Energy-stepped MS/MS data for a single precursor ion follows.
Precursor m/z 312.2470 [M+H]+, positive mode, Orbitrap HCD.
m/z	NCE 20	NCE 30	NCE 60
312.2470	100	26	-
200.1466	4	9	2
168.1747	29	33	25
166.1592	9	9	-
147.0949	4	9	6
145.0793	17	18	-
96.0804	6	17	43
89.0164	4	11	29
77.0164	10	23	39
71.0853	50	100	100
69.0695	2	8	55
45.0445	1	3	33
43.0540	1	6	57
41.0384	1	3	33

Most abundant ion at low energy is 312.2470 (C17H34N3S+); at high energy it is 71.0853 (C5H11+).
Write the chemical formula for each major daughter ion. 168.1747 C11H22N+, 145.0793 C6H13N2S+, 96.0804 C6H10N+, 89.0164 C2H5N2S+, 71.0853 C5H11+, 69.0695 C5H9+, 45.0445 CH5N2+, 43.0540 C3H7+. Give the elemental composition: C17H33N3S. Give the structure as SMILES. CCC(C)(C)C1CCC2(CC1)N=C(S)N(CCC(C)C)N2.
